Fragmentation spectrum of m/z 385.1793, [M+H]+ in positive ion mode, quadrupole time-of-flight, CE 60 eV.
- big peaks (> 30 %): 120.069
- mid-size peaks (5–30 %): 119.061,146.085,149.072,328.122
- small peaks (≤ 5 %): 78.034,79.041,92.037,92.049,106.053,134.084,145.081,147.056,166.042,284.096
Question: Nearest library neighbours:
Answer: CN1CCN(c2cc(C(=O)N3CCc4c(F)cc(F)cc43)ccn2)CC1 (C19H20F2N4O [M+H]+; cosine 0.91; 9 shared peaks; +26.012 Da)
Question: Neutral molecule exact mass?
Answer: 384.1717
Question: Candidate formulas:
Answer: C21H25ClN4O (+0.9 ppm), C10H23F2N10O2P (+2.4 ppm), C15H24N6O6 (-9.7 ppm), C11H20F4N10O (-9.7 ppm); 88 CHNOPSFCl formulas within 10 ppm
Question: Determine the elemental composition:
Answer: C21H25ClN4O
Question: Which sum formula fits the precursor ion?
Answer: C21H26ClN4O+
Question: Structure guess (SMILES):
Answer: CN1CCN(c2cc(C(=O)N3CC(C)(C)c4c(Cl)cccc43)ccn2)CC1
